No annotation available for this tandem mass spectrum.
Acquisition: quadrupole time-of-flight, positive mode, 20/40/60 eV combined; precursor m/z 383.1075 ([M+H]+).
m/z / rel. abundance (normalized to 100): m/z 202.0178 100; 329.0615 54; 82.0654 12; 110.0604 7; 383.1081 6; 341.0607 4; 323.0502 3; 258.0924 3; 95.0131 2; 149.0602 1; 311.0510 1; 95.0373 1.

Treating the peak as [M+H]+ leaves a neutral of 383.1075 - 1.0073 = 382.1002 Da.
formula_candidates=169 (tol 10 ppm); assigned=C17H19FN2O5S; error=+0.9 ppm; rdbe=9
Peak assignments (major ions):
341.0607 C14H14FN2O5S+, loss of C3H6
329.0615 C13H14FN2O5S+, loss of C4H6
323.0502 C14H12FN2O4S+, loss of C3H8O
Structure: CN(C)S(=O)(=O)c1cc(C(=O)Nc2ccc(F)cc2OCC2CC2)co1 (C17H19FN2O5S).
